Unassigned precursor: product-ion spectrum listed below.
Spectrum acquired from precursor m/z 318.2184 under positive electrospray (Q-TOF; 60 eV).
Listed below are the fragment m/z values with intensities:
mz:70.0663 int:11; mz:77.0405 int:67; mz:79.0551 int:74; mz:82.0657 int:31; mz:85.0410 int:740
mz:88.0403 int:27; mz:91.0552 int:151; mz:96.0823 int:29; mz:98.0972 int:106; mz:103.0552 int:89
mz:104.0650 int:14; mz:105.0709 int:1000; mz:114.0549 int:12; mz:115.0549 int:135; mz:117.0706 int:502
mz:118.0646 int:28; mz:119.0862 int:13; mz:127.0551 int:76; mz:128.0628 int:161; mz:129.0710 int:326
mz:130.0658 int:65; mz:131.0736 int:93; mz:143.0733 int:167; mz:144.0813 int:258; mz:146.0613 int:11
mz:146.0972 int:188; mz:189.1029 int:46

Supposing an [M+H]+ ion, M works out to 318.2184 - 1.0073 = 317.2111 Da.
Exam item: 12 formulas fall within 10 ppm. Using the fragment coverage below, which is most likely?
C11H27N9S +0.3 ppm, 32%
C15H28FN3O3 -1.1 ppm, 28%
C18H27N3O2 +2.5 ppm, 98%
C11H24FN9O +7.4 ppm, 61%
C13H25F2N7 -8.9 ppm, 48%
Looks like C18H27N3O2 is the answer: fragments fit, +2.5 ppm, RDBE 7.
Peak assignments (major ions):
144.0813 C10H10N+, loss of C8H18N2O2
129.0710 C10H9+, loss of C8H19N3O2
117.0706 C9H9+, loss of C9H19N3O2
105.0709 C8H9+, loss of C10H19N3O2
85.0410 C3H5N2O+, loss of C15H23NO
The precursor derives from 4-methoxy-4-methyl-N-[(1,2,3,4-tetrahydroisoquinolin-3-yl)methyl]piperidine-1-carboxamide (C18H27N3O2), SMILES COC1(C)CCN(C(=O)NCC2Cc3ccccc3CN2)CC1.
